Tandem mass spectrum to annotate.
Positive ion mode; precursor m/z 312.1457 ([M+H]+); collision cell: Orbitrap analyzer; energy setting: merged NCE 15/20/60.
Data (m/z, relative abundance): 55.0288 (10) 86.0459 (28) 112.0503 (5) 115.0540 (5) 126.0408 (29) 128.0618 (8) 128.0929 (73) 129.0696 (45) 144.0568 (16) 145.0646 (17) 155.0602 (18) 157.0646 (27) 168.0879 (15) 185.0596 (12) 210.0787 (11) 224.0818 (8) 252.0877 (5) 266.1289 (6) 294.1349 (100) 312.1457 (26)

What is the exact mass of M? 311.1382. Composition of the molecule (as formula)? C16H17N5O2. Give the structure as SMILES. CCCn1nnc(NC(=O)COc2ccc3ccccc3c2)n1. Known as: 2-(2-naphthyloxy)-N-(2-propyl-2H-tetraazol-5-yl)acetamide.
